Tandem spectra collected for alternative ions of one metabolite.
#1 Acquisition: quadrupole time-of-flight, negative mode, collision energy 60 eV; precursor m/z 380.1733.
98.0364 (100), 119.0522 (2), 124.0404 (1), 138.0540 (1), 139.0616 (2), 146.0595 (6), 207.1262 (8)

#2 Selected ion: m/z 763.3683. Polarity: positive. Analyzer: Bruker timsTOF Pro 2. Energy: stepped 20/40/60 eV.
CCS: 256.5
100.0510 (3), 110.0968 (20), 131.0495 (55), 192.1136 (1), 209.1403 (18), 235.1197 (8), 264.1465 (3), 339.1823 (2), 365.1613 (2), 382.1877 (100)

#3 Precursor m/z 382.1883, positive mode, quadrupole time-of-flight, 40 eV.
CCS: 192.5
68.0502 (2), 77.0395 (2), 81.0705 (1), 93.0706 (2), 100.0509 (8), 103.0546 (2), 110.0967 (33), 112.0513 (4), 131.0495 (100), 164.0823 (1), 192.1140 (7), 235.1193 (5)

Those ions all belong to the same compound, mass 381.1806 from 380.1733 as [M-H]-, 381.1805 from 763.3683 as [2M+H]+, 381.1810 from 382.1883 as [M+H]+.
Formula: C20H23N5O3
Fragments: from the [M+H]+ precursor, 235.1193 C11H15N4O2+; 192.1140 C10H14N3O+; 131.0495 C9H7O+; 110.0967 C7H12N+; 100.0509 C3H6N3O+
Smiles: Cn1c(C2C(C3CC3)CCN2C(=O)NCc2cc3ccccc3o2)n[nH]c1=O
